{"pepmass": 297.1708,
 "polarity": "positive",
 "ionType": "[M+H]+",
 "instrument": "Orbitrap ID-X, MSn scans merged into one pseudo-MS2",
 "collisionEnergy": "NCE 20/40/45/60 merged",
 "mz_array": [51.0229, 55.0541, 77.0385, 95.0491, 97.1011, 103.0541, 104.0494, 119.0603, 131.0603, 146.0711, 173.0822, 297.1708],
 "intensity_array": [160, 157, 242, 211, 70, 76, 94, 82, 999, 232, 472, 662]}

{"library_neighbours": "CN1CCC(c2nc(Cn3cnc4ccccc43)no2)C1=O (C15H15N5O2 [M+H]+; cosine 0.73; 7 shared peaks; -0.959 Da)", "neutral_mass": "296.1637", "formula": "C17H20N4O", "diagnostic_ions": "77.0385 = phenyl", "rdbe": "10", "groups": "benzene ring, pyrazole", "smiles": "CC1(C)CCCC1c1nc(Cc2ccc3cn[nH]c3c2)no1"}
